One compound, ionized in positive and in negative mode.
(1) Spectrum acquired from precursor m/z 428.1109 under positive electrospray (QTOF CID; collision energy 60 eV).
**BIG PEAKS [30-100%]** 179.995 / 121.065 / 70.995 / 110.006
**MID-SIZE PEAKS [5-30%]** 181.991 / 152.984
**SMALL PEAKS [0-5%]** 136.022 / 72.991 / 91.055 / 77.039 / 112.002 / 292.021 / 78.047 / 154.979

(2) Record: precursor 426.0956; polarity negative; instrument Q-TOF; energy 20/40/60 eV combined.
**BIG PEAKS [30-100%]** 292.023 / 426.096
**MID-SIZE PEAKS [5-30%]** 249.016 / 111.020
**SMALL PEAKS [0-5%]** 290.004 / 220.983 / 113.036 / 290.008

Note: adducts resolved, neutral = 427.1036 from 428.1109 as [M+H]+, 427.1029 from 426.0956 as [M-H]-.
{"formula": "C21H21N3O3S2", "fragments": "from the [M+H]+ precursor, 179.995 C8H6NS2+; 121.065 C8H9O+", "smiles": "COc1ccc(CCC2(C)NC(=O)N(Cc3csc(-c4ccsc4)n3)C2=O)cc1"}
